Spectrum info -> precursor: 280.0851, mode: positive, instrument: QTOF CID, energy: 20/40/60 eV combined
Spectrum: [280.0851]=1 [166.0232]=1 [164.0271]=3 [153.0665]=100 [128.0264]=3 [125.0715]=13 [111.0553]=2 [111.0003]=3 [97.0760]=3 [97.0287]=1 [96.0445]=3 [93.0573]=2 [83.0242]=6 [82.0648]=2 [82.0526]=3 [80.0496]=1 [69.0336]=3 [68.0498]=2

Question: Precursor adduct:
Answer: [M+H]+
Question: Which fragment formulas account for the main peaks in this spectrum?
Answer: 153.0665 C7H9N2O2+, 125.0715 C6H9N2O+, 83.0242 C3H3N2O+
Question: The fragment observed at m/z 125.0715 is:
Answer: C6H9N2O+
Question: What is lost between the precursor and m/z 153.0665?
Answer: C6H6ClN
Question: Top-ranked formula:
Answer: C13H14ClN3O2
Question: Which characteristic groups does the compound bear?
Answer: amide; benzene ring; aryl chloride
Question: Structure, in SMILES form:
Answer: Cc1noc(CCCC(=O)Nc2cccc(Cl)c2)n1
